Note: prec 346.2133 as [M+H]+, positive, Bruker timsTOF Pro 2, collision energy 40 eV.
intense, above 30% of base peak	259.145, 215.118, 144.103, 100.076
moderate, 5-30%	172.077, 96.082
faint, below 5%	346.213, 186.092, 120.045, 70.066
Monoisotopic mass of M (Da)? 345.2052. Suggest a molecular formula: C19H27N3O3. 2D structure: OC(CN1CCOCC1)CN1CCC(c2nc3ccccc3o2)CC1. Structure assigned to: 1-[4-(1,3-benzoxazol-2-yl)piperidin-1-yl]-3-(morpholin-4-yl)propan-2-ol.
